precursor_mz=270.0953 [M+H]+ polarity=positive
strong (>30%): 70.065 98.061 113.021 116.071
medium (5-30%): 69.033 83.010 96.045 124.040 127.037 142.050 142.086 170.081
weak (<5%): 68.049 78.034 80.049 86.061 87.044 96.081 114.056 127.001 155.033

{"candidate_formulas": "C8H17ClFN5S (+1.1 ppm), C10H14F3NO4 (+2.0 ppm), C10H18Cl2FN3 (+6.8 ppm), C11H15F4NS (+7.0 ppm); 20 CHNOPSFCl formulas within 10 ppm", "formula": "C10H14F3NO4", "fragments": "170.081 C8H12NO3+, 142.086 C7H12NO2+, 142.050 C6H8NO3+, 116.071 C5H10NO2+, 113.021 C3H4F3O+, 98.061 C5H8NO+, 83.010 C2H2F3+, 70.065 C4H8N+", "smiles": "O=C(O)C1CCN(C(=O)CCOCC(F)(F)F)C1", "name": "1-[3-(2,2,2-trifluoroethoxy)propanoyl]pyrrolidine-3-carboxylic acid", "instrument": "Bruker timsTOF Pro 2", "collision_energy": "40 eV", "ccs": "153.4"}
